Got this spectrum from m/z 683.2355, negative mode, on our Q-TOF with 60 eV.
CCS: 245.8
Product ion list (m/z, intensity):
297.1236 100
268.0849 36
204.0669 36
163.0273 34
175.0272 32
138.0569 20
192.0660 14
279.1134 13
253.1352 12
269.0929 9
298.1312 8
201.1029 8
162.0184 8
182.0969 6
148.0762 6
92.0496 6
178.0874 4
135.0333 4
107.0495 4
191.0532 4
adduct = [2M-H]-
neutral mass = 342.1216
formula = C18H18N2O5
rdbe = 11
groups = carboxylic acid; amide; lactam; benzene ring; furan
smiles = CCN(C(=O)c1ccc(C(=O)O)o1)C1CCN(c2ccccc2)C1=O
